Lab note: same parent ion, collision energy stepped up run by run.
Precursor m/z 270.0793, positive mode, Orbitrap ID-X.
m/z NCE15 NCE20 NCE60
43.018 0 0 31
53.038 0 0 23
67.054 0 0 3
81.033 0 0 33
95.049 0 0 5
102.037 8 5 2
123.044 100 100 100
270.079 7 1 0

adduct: [M+H]+
fragments: 123.044 C7H7O2+, 81.033 C5H5O+, 53.038 C4H5+, 43.018 C2H3O+
formula: C12H15NO4S
smiles: Cc1cc(C(=O)NC2(C(=O)O)CCSC2)c(C)o1
